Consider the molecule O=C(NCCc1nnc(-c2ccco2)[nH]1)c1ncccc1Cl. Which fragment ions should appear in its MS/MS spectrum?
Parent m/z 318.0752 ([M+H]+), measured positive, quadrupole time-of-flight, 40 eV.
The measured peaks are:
81.046 <48> [C4H5N2+]
111.995 <273> [C5H3ClN+]
133.064 <23>
134.072 <363> [C7H8N3+]
139.990 <67> [C6H3ClNO+]
151.076 <23>
162.067 <999> [C8H8N3O+]
Ion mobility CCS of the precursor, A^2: 168.4
